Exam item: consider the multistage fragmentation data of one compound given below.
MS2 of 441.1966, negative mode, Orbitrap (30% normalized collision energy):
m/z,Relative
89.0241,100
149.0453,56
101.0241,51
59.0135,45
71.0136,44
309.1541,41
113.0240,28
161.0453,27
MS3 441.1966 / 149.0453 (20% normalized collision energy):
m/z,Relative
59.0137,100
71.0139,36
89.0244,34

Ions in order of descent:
C18H33O12-, minus C13H24O7 gives C5H9O5-
Give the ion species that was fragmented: [M-H]-
Formula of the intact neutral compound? C18H34O12
2D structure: CC(C)C(O)(CO)CCOC1OC(COC2OCC(O)(CO)C2O)C(O)C(O)C1O
